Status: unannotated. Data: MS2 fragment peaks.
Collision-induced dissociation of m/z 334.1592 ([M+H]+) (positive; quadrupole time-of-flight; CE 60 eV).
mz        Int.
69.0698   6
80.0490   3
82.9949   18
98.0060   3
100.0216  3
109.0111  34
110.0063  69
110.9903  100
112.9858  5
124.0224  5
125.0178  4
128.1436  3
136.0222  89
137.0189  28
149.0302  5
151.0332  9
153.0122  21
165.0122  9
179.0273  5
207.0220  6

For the [M+H]+ case the neutral comes to 334.1592 - 1.0073 = 333.1519 Da.
Within 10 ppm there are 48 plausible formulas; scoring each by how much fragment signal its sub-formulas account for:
C17H23N3O2S +2.5 ppm, 99%
C10H20FN9OS +7.1 ppm, 100%
C12H21F2N7S -8.4 ppm, 99%
The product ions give C17H23N3O2S and C10H20FN9OS the same support; formula: C17H23N3O2S (+2.5 ppm, RDBE 8).
The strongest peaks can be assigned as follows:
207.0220 C9H7N2O2S+, loss of C8H17N
165.0122 C7H5N2OS+, loss of C10H19NO
153.0122 C6H5N2OS+, loss of C11H19NO
151.0332 C7H7N2S+, loss of C10H17NO2
137.0189 C6H5N2S+, loss of C11H19NO2
82.9949 C4H3S+, loss of C13H21N3O2
69.0698 C5H9+, loss of C12H15N3O2S
Substructure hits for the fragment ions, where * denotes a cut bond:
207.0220 *C(=O)CCc1nnc(-c2ccsc2)o1
165.0122 *Cc1nnc(-c2ccsc2)o1
153.0122 *c1nnc(-c2ccsc2)o1
82.9949 *c1ccsc1
Best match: CC(C)C1CCCCN1C(=O)CCc1nnc(-c2ccsc2)o1 [C17H23N3O2S]
